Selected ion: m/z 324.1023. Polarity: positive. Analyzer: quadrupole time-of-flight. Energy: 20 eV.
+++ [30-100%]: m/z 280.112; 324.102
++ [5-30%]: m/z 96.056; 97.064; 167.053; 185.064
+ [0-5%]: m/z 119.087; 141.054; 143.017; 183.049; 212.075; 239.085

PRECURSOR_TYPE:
[M+H]+
Exact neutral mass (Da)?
323.0940
Fragment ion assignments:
280.112 C13H18N3O2S+; 185.064 C9H13O2S+; 167.053 C9H11OS+; 96.056 C4H6N3+
Can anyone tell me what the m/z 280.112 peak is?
C13H18N3O2S+
Molecular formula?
C14H17N3O4S
Suggested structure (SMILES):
CC(C)c1cccc(S(=O)(=O)Nc2cnn(C)c2C(=O)O)c1
